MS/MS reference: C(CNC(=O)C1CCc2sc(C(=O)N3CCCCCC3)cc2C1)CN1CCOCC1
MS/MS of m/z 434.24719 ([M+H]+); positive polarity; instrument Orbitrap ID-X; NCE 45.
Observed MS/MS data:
high: 347.17804 [C19H27N2O2S+]
mid: 126.09063 [C7H12NO+],248.07350 [C13H14NO2S+],250.08908 [C13H16NO2S+],262.12576 [C15H20NOS+],289.13672 [C16H21N2OS+],335.14151 [C17H23N2O3S+],434.24548 [C23H36N3O3S+]
low: 83.08489 [C6H11+],98.09587 [C6H12N+],100.07486 [C5H10NO+],112.07508 [C6H10NO+],128.10609 [C7H14NO+],319.14770 [C17H23N2O2S+]
